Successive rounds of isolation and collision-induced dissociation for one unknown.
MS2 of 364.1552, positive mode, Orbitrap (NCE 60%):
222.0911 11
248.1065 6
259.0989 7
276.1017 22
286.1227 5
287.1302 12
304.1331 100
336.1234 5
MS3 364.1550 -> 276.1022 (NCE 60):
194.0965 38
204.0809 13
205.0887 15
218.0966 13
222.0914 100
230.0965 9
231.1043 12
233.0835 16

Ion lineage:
C22H22NO4+ -(C4H8O2)-> C18H14NO2+
Q: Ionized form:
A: [M+H]+
Q: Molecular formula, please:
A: C22H21NO4
Q: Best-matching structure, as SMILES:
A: c1(-c2ccc3c(c2)CCCO3)c(C(O)C(=O)OC)c(C)nc2ccccc12
Q: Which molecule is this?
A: methyl 2-(4-(chroman-6-yl)-2-methylquinolin-3-yl)-2-hydroxyacetate
